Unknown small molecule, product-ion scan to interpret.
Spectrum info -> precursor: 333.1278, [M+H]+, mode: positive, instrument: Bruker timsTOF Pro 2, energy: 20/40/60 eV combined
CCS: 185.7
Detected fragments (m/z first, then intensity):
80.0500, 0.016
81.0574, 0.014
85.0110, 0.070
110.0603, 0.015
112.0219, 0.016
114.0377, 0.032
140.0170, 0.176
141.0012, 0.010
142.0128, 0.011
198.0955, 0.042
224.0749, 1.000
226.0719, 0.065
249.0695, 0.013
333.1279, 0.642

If [M+H]+ is correct, the neutral compound is 333.1278 - 1.0073 = 332.1205 Da.
Within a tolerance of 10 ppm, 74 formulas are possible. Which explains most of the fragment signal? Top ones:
C14H21FN2O4S -0.2 ppm, 95%
C8H22FN6O3PS +2.9 ppm, 82%
C17H20N2O3S +3.2 ppm, 94%
Result: C17H20N2O3S (+3.2 ppm, RDBE 9). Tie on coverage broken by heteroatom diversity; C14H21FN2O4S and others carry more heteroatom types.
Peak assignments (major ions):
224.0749 C11H14NO2S+, loss of C6H7NO
198.0955 C10H16NOS+, loss of C7H5NO2
140.0170 C6H6NOS+, loss of C11H15NO2
114.0377 C5H8NS+, loss of C12H13NO3
Fragment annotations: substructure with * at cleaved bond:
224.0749 *C(=O)c1sc(NC(=O)C(C)(C)C)cc1C
198.0955 *c1sc(NC(=O)C(C)(C)C)cc1C
114.0377 *Nc1cc(C)c(*)s1
Here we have 5-(2,2-dimethylpropanamido)-N-(2-hydroxyphenyl)-3-methylthiophene-2-carboxamide, C17H20N2O3S, whose SMILES is Cc1cc(NC(=O)C(C)(C)C)sc1C(=O)Nc1ccccc1O.
